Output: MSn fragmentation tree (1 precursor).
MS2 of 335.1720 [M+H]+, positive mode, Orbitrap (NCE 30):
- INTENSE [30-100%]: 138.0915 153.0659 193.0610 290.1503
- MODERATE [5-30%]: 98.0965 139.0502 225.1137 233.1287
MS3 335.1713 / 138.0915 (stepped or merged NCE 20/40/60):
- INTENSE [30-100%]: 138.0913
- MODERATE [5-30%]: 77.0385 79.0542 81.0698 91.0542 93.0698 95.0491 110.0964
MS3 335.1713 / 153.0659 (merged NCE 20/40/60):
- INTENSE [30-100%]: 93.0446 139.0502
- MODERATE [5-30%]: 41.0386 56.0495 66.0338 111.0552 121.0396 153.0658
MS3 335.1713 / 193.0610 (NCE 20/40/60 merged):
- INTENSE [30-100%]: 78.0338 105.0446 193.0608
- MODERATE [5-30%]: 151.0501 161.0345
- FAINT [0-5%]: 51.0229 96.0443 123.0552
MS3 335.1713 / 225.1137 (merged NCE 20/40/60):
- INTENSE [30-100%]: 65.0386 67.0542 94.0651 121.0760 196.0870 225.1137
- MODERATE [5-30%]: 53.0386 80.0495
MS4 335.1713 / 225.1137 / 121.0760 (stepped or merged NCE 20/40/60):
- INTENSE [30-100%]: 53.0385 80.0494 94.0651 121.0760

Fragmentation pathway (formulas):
C16H23N4O4+, minus C8H11N3O3 gives C8H12NO+
C16H23N4O4+, minus C9H14N2O2 gives C7H9N2O2+
C16H23N4O4+, minus C7H14N2O gives C9H9N2O3+
C16H23N4O4+, minus C3H10O4 gives C13H13N4+, minus C6H4N2 gives C7H9N2+
FORMULA	C16H22N4O4
SMILES	COC(=O)c1cccc(NC(=O)CNC2(C(N)=O)CCCCC2)n1
